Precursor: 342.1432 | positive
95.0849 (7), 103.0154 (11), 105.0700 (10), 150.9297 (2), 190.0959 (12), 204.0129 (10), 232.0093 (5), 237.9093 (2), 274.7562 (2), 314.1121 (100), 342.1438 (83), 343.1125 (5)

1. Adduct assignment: [M+Na]+
2. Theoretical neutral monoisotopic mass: 319.1532
3. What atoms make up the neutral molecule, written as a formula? C16H21N3O4
4. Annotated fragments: 314.1121 C14H17N3NaO4+; 190.0959 C8H13N3NaO+; 103.0154 C5H4NaO+
5. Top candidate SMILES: CCOC(=O)c1ccc(CNC(=O)c2cc(C(C)C)n(C)n2)o1
6. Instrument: Bruker timsTOF Pro 2
7. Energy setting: 40 eV
